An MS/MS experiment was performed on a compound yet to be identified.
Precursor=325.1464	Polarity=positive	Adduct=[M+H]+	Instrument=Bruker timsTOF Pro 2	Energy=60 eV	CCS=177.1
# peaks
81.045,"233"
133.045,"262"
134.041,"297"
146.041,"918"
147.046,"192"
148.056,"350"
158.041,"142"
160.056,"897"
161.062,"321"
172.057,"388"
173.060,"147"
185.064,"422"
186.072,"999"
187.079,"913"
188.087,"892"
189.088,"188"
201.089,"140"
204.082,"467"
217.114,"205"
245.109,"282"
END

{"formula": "C18H17FN4O", "smiles": "CN(Cc1cn[nH]c1)C(=O)c1cc(C2CC2)nc2ccc(F)cc12", "name": "2-cyclopropyl-6-fluoro-N-methyl-N-[(1H-pyrazol-4-yl)methyl]quinoline-4-carboxamide"}
